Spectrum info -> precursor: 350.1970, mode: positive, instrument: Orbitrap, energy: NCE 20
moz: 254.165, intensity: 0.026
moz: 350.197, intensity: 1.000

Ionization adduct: [M+H]+
Uncharged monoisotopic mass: 349.1903
Formula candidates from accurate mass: C16H28FNO6 (-1.0 ppm), C12H24F5N5O (-1.1 ppm), C20H23N5O (-1.5 ppm), C17H29F2NO2S (+2.9 ppm), C17H32FNOS2 (-3.5 ppm); 14 CHNOPSFCl formulas within 5 ppm
What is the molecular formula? C20H23N5O
Annotated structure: Cc1cc(C)c2ccc(N3CCC(COc4cnccn4)CC3)nc2n1
